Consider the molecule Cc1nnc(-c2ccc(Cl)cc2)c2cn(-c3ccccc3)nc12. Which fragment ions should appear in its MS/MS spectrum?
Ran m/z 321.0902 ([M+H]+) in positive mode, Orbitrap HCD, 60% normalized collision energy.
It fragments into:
42.0337 [129]
77.0383 [246] "C6H5+"
95.0488 [189]
104.0492 [861]
115.0540 [144]
129.0099 [147]
129.0444 [204]
139.0055 [242]
143.0602 [300]
150.0102 [146]
152.0260 [438]
162.0103 [227]
177.0213 [731]
184.0866 [161]
194.0712 [190] "C12H8N3+"
244.0869 [456]
245.0949 [368]
280.0637 [234]
285.1138 [359] "C18H13N4+"
321.0900 [1000] "C18H14ClN4+"
